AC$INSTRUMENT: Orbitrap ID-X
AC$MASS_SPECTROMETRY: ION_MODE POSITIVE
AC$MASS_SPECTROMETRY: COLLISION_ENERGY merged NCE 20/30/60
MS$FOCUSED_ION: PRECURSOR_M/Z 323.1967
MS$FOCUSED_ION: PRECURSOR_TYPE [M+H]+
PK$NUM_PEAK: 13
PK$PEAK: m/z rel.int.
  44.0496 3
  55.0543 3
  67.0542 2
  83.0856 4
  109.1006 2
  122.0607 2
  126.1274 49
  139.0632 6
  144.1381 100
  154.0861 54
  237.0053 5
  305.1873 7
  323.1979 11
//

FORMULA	C17H26N2O4
SMILES	COc1ccc(NC(=O)NCC(O)C2CCCCC2)c(OC)c1
